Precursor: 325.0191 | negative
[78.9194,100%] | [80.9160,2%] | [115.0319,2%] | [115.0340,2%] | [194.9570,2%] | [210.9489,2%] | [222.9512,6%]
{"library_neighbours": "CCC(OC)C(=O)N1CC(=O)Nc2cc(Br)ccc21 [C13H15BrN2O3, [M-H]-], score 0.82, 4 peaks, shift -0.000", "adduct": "[M-H]-", "formula": "C13H15BrN2O3", "precursor_ion": "C13H14BrN2O3-", "fragments": "222.9512 C8H4BrN2O-; 78.9194 Br-", "groups": "amide; lactam; methoxy; benzene ring; aryl bromide", "smiles": "Brc1ccc2c(c1)N(C(=O)C(CC)OC)CC(=O)N2", "instrument": "Bruker timsTOF Pro 2", "collision_energy": "60 eV", "ccs": "165.0"}
